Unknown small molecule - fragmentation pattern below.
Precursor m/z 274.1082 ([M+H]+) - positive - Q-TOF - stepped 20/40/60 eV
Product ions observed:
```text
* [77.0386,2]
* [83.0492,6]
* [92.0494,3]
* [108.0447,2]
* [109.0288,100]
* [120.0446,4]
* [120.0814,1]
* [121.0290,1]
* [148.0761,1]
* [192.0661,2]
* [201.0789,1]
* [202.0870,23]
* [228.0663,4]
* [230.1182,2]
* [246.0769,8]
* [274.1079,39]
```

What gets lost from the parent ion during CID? C2H4 (ethylene) to 246.0769
Molecular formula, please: C15H15NO4
Structure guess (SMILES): CCOC(=O)c1ccc(NC(=O)c2ccc(C)o2)cc1
